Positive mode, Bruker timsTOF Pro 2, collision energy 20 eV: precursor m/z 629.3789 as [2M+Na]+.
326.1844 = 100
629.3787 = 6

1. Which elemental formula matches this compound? C17H25N3O2
2. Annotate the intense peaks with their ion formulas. 326.1844 C17H25N3NaO2+
